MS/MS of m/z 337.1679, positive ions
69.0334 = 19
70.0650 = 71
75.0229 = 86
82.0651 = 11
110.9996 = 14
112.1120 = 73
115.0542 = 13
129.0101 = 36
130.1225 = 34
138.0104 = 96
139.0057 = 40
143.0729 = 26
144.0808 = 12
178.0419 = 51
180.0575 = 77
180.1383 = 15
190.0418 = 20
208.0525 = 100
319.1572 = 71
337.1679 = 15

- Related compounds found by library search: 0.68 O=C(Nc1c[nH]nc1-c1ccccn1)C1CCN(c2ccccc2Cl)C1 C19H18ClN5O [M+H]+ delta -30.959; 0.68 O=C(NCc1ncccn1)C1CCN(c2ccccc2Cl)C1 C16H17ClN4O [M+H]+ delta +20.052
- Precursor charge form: [M+H]+
- Anyone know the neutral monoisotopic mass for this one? 336.1605
- So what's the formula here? C18H25ClN2O2
- Identify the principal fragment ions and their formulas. 208.0525 C11H11ClNO+; 180.0575 C10H11ClN+; 138.0104 C7H5ClN+; 112.1120 C7H14N+; 75.0229 C6H3+
- Neutral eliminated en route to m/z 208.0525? C7H15NO
- Detected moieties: amide, alcohol, aniline nitrogen, benzene ring, pyrrolidine, aryl chloride
- Inferred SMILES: CC(O)CC1CCCN1C(=O)C1CCN(c2ccccc2Cl)C1
- MS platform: Orbitrap ID-X, MSn scans merged into one pseudo-MS2
- CE: stepped or merged NCE 20/30/40/60
